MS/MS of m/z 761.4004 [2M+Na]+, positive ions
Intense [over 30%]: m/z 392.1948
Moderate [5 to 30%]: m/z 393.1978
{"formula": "C21H27N3O3", "instrument": "Bruker timsTOF Pro 2", "collision_energy": "40 eV", "ccs": "261.4"}
